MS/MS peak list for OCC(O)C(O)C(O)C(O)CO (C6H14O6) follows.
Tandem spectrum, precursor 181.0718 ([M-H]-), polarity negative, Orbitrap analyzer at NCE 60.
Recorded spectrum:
strong, 30-100%: m/z 59.013 [C2H3O2-], 71.013 [C3H3O2-], 44.998, 41.003 [C2HO-], 55.018 [C3H3O-]
medium, 5-30%: m/z 43.018 [C2H3O-]
